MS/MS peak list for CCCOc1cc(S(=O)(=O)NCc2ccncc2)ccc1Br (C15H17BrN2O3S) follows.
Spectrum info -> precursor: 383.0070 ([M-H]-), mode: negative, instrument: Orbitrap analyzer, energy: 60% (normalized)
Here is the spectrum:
63.9617 / 3% (O2S-)
64.9696 / 32% (HO2S-)
78.9181 / 100% (Br-)
169.9362 / 2% (C6H3BrO-)
170.9438 / 5% (C6H4BrO-)
185.9308 / 4%
